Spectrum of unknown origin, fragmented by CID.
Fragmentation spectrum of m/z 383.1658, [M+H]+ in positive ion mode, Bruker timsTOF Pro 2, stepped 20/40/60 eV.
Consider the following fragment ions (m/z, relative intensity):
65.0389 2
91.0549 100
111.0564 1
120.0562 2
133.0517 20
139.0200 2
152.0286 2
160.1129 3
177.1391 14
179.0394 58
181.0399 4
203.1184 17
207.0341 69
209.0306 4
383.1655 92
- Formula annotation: C19H22N6OS
- What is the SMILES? Cn1ncc2c(SCC(=O)NC3CCN(Cc4ccccc4)C3)ncnc21
